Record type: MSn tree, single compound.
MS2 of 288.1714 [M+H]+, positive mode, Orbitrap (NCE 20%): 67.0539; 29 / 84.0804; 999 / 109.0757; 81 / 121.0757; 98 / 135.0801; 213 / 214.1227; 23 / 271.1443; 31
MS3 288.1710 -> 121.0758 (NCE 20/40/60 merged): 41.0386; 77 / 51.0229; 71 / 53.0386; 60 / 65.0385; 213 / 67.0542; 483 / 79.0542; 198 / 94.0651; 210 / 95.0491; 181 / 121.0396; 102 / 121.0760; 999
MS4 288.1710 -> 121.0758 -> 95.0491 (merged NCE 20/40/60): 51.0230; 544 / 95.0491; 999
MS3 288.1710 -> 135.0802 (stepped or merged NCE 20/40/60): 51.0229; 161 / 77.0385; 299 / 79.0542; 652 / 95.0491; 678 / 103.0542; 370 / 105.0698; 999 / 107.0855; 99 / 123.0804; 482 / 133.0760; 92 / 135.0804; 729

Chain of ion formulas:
C16H22N3O2+ -(C9H13NO2)-> C7H9N2+
C16H22N3O2+ -(C7H11N3O)-> C9H11O+
{"formula": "C16H21N3O2", "smiles": "C1CCC(N)(c2noc(COc3cc(C)ccc3C)n2)C1"}
